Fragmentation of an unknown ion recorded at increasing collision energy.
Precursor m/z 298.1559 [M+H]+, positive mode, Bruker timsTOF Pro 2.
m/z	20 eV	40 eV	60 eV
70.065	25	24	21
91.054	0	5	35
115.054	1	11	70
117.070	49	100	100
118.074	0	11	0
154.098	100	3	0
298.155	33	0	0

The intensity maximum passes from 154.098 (C7H12N3O+) at low energy to 117.070 (C9H9+) at high energy.
formula	C17H19N3O2
smiles	Cc1nc(C2CCCN2C(=O)C2CCc3ccccc32)no1
name	3-[1-(2,3-dihydro-1H-indene-1-carbonyl)pyrrolidin-2-yl]-5-methyl-1,2,4-oxadiazole
